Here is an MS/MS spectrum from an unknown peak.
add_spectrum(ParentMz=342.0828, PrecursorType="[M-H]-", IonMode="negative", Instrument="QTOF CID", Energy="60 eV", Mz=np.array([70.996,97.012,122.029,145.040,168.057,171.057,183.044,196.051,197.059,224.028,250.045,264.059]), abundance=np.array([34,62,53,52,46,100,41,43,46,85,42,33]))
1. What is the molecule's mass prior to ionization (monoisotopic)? 343.0903
2. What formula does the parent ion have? C16H13FN5OS-
3. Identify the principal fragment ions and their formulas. 168.057 C10H6N3-; 97.012 C5H5S-
4. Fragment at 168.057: C10H6N3-
5. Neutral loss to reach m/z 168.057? C6H7FN2OS
6. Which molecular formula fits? C16H14FN5OS
7. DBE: 12
8. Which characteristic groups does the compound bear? amide, benzene ring, thiophene, aryl fluoride
9. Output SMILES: Cc1ccsc1C(=O)Nc1cc(-n2nnnc2C2CC2)ccc1F
